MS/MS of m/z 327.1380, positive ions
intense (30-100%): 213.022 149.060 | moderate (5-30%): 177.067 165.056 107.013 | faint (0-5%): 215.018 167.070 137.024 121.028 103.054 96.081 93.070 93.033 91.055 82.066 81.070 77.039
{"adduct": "[M+H]+", "neutral_mass": "326.1300", "formula": "C15H22N2O4S", "diagnostic_ions": "77.039 = phenyl", "smiles": "CC1CC(N)CCN1S(=O)(=O)c1ccc2c(c1)OCCCO2", "name": "1-(3,4-dihydro-2H-1,5-benzodioxepine-7-sulfonyl)-2-methylpiperidin-4-amine", "instrument": "Bruker timsTOF Pro 2", "collision_energy": "40 eV", "ccs": "179.3"}
